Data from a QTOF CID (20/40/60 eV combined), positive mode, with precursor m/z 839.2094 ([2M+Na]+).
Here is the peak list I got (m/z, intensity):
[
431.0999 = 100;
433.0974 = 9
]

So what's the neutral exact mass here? 408.1102. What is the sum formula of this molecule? C20H17ClN6O2. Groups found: amide; benzene ring; aryl chloride. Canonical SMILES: CCc1onc(-c2ccccc2Cl)c1C(=O)NCc1nnnn1-c1ccccc1.
